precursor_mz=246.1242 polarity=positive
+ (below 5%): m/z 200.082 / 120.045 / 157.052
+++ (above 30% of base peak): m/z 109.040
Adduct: [M+H]+
Formula: C13H15N3O2
Fragments: 109.040 C5H5N2O+
Groups: amide; benzene ring; pyrazole
Smiles: CCOc1ccccc1NC(=O)c1cc(C)n[nH]1
Instrument: Bruker timsTOF Pro 2
Collision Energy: 40 eV
Ccs: 152.7
